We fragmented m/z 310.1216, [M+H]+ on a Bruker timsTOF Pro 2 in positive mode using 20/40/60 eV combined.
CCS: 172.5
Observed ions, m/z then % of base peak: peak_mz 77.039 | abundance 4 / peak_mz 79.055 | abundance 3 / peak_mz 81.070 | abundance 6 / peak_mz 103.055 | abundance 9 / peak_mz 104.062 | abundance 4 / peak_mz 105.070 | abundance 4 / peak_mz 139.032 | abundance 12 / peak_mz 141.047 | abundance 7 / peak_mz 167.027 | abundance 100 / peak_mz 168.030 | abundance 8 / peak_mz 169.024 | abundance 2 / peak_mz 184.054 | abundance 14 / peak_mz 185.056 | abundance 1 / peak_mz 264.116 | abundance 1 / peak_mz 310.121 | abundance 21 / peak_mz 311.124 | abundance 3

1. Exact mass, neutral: 309.1132
2. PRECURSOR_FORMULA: C16H21ClNO3+
3. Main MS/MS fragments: 184.054 C9H11ClNO+, 167.027 C9H8ClO+, 139.032 C8H8Cl+
4. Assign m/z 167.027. C9H8ClO+
5. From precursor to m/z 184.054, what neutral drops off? C7H10O2
6. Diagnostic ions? 77.039 = phenyl
7. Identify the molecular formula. C16H20ClNO3
8. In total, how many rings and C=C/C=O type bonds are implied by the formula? 7
9. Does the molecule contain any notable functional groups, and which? carboxylic acid, amide, benzene ring, aryl chloride
10. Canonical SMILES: Cc1cc(Cl)c(C(=O)NC2CCC(C(=O)O)CC2)cc1C
